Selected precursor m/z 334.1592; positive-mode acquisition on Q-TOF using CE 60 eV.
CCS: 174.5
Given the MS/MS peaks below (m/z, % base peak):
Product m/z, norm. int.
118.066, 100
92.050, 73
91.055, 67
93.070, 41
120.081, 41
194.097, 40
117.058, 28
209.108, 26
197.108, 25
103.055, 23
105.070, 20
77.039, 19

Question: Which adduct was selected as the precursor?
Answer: [M+H]+
Question: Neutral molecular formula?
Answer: C17H23N3O2S
Question: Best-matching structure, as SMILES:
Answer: Cc1cccc(NCc2ccccc2CS(=O)(=O)NC(C)C)n1
